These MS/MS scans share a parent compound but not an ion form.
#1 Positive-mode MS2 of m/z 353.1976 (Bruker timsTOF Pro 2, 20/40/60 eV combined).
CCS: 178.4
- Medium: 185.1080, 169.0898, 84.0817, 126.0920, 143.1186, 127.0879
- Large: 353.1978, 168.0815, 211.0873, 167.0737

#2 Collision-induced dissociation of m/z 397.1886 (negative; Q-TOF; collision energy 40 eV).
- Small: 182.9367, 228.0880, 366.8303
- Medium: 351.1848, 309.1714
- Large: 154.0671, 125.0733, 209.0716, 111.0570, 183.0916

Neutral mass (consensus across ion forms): 352.1903 from 353.1976 as [M+H]+, 352.1904 from 397.1886 as [M+HCOO]-
FORMULA: C20H24N4O2
FRAGMENTS: from the [M+HCOO]- precursor, 351.1848 C20H23N4O2-, 209.0716 C13H9N2O-, 154.0671 C11H8N-, 125.0733 C6H9N2O-, 111.0570 C5H7N2O-
SMILES: c1ccc(CNC(=O)NC2CCN(C(C)=O)CC2)cc1-c1cccnc1
